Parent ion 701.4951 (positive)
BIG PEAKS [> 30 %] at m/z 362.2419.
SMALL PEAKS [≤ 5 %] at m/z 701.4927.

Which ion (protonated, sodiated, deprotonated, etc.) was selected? [2M+Na]+. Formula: C18H33N3O3. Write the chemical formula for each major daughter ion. 362.2419 C18H33N3NaO3+. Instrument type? Bruker timsTOF Pro 2. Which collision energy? 20 eV. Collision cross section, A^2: 269.7.
